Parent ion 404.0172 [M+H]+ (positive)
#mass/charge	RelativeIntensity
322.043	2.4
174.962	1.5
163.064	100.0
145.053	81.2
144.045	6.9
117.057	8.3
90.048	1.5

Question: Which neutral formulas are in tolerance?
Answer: C9H3F6N7O5 (-0.2 ppm), C16H12ClF2NO5S (+1.6 ppm), C12H5N9O6S (+3.9 ppm), C17H10F5NOS2 (-6.1 ppm); 225 CHNOPSFCl formulas within 10 ppm
Question: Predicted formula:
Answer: C16H12ClF2NO5S
Question: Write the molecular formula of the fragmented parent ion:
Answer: C16H13ClF2NO5S+
Question: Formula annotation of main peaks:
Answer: 145.053 C9H7NO+; 117.057 C8H7N+
Question: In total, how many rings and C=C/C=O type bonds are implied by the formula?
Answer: 10
Question: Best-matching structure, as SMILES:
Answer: O=C(O)c1cccc2c1N(S(=O)(=O)c1ccc(OC(F)F)c(Cl)c1)CC2
Question: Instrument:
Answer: Bruker timsTOF Pro 2
Question: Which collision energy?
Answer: 40 eV
Question: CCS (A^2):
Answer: 188.0
